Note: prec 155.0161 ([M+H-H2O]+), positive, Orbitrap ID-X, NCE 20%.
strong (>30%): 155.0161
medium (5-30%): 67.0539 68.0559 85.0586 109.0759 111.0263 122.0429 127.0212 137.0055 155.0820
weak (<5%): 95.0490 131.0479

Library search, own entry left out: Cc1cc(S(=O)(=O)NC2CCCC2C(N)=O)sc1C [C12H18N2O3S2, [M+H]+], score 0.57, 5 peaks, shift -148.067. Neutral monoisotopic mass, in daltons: 172.0194. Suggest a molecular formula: C7H8O3S.
